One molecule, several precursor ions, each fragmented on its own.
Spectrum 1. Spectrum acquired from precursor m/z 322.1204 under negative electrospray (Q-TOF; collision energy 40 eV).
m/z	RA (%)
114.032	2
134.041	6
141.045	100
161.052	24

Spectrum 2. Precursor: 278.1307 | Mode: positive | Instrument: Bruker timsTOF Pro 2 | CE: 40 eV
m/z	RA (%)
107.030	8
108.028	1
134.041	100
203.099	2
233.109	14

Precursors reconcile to 277.1222 from 322.1204 as [M+HCOO]-; 277.1234 from 278.1307 as [M+H]+.
Which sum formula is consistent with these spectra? C14H16FN3O2
Peak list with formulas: from the [M+H]+ precursor, 233.109 C13H14FN2O+; 134.041 C8H5FN+; 107.030 C7H4F+
Translate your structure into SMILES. CC1OCCN(Cc2ccc(C#N)c(F)c2)C1C(N)=O
